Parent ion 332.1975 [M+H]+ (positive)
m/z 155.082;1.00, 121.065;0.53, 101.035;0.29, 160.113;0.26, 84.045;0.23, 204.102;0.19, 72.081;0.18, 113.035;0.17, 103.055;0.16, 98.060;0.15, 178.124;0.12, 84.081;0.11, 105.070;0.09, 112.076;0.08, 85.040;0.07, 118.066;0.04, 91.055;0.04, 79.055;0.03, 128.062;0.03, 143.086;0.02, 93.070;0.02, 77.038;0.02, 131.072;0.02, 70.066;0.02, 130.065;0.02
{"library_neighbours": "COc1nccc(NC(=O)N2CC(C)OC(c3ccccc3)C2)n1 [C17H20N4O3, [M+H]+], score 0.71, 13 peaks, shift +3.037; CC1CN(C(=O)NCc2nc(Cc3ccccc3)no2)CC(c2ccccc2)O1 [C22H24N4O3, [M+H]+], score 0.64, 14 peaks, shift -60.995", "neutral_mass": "331.1896", "formula": "C18H25N3O3", "groups": "amide; urea; benzene ring; morpholine; pyrrolidine", "smiles": "CC1CN(C(=O)NCC(=O)N2CCCC2)CC(c2ccccc2)O1", "instrument": "Bruker timsTOF Pro 2", "collision_energy": "40 eV", "ccs": "188.3"}
